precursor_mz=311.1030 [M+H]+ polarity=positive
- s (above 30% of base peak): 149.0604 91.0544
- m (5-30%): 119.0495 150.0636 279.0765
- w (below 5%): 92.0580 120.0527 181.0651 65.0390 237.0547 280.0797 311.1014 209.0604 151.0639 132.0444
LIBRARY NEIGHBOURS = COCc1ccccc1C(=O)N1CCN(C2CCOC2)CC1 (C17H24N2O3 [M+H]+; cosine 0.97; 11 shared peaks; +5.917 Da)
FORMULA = C17H14N2O4
DIAGNOSTIC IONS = 91.0544 = benzyl/tropylium
SMILES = COC(=O)c1ccccc1COc1ccccc1-c1nnco1
INSTRUMENT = Bruker timsTOF Pro 2
COLLISION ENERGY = 20/40/60 eV combined
CCS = 164.4
